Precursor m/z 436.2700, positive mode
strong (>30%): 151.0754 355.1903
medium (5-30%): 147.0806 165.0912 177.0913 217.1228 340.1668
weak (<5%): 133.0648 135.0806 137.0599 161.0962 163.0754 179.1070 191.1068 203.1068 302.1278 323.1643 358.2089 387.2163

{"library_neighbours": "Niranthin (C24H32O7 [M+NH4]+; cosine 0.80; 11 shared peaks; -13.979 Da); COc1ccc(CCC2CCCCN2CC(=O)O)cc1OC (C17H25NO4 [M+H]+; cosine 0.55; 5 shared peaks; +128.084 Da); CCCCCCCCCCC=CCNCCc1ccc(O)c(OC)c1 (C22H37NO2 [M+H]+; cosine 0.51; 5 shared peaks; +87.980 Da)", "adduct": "[M+NH4]+", "formula": "C24H34O6", "fragments": "355.1903 C22H27O4+, 177.0913 C11H13O2+, 151.0754 C9H11O2+", "class": "Dibenzylbutane lignans", "np_class": "Shikimates and Phenylpropanoids; Lignans", "groups": "methoxy; benzene ring", "smiles": "COCC(Cc1ccc(OC)c(OC)c1)C(COC)Cc1ccc(OC)c(OC)c1", "name": "Phyllanthin", "main_family": "Phyllanthaceae", "instrument": "Orbitrap ID-X", "collision_energy": "NCE 15%"}
